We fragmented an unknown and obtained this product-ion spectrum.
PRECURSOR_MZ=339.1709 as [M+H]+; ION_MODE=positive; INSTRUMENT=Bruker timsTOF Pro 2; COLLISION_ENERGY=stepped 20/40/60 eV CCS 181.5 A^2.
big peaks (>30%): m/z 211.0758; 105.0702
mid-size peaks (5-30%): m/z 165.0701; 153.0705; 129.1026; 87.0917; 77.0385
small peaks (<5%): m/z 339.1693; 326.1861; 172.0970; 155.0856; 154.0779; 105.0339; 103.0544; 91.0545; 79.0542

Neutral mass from [M+H]+: 339.1709 - 1.0073 = 338.1636 Da.
10 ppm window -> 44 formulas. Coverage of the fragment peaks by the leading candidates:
C11H24FN6O3P +1.4 ppm, 95%
C20H22N2O3 +1.7 ppm, 98%
C10H20F2N8O3 +2.9 ppm, 95%
Equal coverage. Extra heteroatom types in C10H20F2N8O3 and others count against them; C20H22N2O3 stands (+1.7 ppm, RDBE 11).
Key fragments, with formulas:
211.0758 C14H11O2+, loss of C6H12N2O
165.0701 C13H9+, loss of C7H14N2O3
153.0705 C12H9+, loss of C8H14N2O3
129.1026 C6H13N2O+, loss of C14H10O2
87.0917 C4H11N2+, loss of C16H12O3
79.0542 C6H7+, loss of C14H16N2O3
77.0385 C6H5+, loss of C14H18N2O3; phenyl
Cleaved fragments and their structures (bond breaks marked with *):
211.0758 *C(=O)c1cc(Cc2ccccc2)ccc1O
165.0701 *c1ccc(Cc2ccccc2)cc1*
129.1026 *N1CCN(C(C)=O)CC1
87.0917 *N1CCN(*)CC1
Final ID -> CC(=O)N1CCN(C(=O)c2cc(Cc3ccccc3)ccc2O)CC1 | C20H22N2O3
